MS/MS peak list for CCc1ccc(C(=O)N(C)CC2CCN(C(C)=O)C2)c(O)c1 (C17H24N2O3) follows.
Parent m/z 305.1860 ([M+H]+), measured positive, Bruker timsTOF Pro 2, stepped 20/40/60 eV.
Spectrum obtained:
77.039 | 11; 84.081 | 11; 91.055 | 8; 103.055 | 6; 115.123 | 8; 126.092 | 2; 134.037 | 3; 149.060 | 97; 157.134 | 100; 305.186 | 4
CCS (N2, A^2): 172.9
